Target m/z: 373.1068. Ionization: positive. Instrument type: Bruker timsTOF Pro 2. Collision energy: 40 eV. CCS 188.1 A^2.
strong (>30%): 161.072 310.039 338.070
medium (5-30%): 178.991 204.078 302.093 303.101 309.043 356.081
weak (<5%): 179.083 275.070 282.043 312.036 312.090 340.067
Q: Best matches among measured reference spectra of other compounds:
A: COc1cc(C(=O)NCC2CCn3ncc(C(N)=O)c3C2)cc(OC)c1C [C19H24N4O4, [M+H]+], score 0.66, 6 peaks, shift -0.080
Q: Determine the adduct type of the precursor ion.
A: [M+H]+
Q: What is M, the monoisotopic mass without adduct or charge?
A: 372.0989
Q: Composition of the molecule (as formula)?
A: C18H17ClN4O3
Q: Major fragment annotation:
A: 356.081 C18H15ClN3O3+, 338.070 C18H13ClN3O2+, 310.039 C16H9ClN3O2+, 204.078 C10H10N3O2+, 178.991 C9H4ClO2+
Q: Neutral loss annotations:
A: H3N (ammonia) to 356.081
Q: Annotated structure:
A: NC(=O)c1cnn2c1CC(CNC(=O)c1cc3cc(Cl)ccc3o1)CC2
